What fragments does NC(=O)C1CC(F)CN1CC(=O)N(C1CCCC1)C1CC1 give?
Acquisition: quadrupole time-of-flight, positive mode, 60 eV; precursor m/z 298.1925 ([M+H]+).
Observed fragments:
-----
[68.050, 18%] C4H6N+
[80.050, 16%]
[88.057, 100%] C4H7FN+
[102.072, 3%] C5H9FN+
-----
